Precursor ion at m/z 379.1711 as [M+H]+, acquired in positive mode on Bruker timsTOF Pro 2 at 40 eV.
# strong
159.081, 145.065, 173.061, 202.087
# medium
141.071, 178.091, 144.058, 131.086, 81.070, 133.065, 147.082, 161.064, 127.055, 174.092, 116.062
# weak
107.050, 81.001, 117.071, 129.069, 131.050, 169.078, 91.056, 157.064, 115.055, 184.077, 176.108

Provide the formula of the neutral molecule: C19H26N2O4S
Precursor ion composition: C19H27N2O4S+
Can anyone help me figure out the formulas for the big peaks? 173.061 C11H9O2+, 159.081 C11H11O+, 145.065 C10H9O+
Any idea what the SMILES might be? CS(=O)(=O)C1CCC(NC(=O)N2CC=C(c3ccc(O)cc3)CC2)CC1
State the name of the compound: 4-(4-hydroxyphenyl)-N-(4-methanesulfonylcyclohexyl)-1,2,3,6-tetrahydropyridine-1-carboxamide
